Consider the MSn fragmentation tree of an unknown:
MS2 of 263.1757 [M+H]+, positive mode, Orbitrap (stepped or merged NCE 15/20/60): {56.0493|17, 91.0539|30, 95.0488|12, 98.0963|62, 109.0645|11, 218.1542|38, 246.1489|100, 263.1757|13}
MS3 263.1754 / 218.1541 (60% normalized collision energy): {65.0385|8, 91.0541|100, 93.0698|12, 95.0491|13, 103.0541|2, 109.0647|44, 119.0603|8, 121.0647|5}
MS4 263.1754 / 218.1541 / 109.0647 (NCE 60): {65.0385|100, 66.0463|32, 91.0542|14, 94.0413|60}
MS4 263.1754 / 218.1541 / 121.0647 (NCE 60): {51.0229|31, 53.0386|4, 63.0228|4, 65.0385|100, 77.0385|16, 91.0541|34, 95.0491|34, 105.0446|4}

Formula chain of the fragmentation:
C15H23N2O2+, minus CH3NO gives C14H20NO+, minus C7H11N gives C7H9O+
C15H23N2O2+, minus CH3NO gives C14H20NO+, minus C6H11N gives C8H9O+
1. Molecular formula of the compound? C15H22N2O2
2. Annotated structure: CC1CCN(C(=O)COc2cccc(CN)c2)CC1
